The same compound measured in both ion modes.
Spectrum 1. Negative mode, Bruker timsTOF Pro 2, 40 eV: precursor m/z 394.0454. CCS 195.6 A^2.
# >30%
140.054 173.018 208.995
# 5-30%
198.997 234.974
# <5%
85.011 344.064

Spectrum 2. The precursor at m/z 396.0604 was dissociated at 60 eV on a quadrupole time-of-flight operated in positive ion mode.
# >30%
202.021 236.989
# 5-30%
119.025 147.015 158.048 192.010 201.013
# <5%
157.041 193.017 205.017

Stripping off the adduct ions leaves 395.0527 from 394.0454 as [M-H]-, 395.0531 from 396.0604 as [M+H]+.
1. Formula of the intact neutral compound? C17H18ClN3O2S2
2. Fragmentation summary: from the [M-H]- precursor, 234.974 C10H4ClN2OS-; 208.995 C9H6ClN2S-; 198.997 C10H3N2OS-; 173.018 C9H5N2S-; 140.054 C7H10NS-
3. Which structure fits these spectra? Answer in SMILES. O=C(Nc1ccc(-c2ccc(Cl)s2)nc1)N1CCC2CCC(C1)S2=O
4. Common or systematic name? N-[6-(5-chlorothiophen-2-yl)pyridin-3-yl]-9-oxo-9lambda4-thia-3-azabicyclo[4.2.1]nonane-3-carboxamide
